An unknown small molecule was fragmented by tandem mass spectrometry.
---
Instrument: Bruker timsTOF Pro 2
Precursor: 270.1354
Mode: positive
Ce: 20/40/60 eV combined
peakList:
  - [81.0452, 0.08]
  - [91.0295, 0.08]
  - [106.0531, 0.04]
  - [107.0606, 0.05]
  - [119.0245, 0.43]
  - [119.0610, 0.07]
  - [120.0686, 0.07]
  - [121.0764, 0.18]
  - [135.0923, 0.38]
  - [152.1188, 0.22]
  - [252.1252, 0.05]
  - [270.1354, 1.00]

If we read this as [M+H]+, the neutral should be 270.1354 - 1.0073 = 269.1281 Da.
We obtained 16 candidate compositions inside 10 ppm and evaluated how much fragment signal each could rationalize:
C14H15N5O +1.7 ppm, 100%
C11H16FN5O2 -2.5 ppm, 100%
C12H20N3O2P -4.4 ppm, 97%
Fragment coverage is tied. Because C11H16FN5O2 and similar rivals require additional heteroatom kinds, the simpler C14H15N5O is chosen (+1.7 ppm; RDBE 10).
Explaining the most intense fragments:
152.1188 C8H14N3+, loss of C6H2N2O
135.0923 C8H11N2+, loss of C6H5N3O
121.0764 C7H9N2+, loss of C7H7N3O
119.0610 C7H7N2+, loss of C7H9N3O
119.0245 C6H3N2O+, loss of C8H13N3
91.0295 C5H3N2+, loss of C9H13N3O
81.0452 C4H5N2+, loss of C10H11N3O
Rough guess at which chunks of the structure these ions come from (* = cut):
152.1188 *NCC1CCn2ccnc2C1
135.0923 *CC1CCn2ccnc2C1
121.0764 *C1CCn2ccnc2C1
119.0610 *C1CCn2ccnc2C1
With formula C14H15N5O, the structure that explains the spectrum is N#Cc1cc(C(=O)NCC2CCn3ccnc3C2)c[nH]1.
